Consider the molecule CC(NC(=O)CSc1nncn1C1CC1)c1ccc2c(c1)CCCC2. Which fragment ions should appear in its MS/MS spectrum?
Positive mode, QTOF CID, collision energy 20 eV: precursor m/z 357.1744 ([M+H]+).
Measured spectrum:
199.066	999
159.118	843
182.039	223
357.175	141
201.062	57
Collision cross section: 194.4
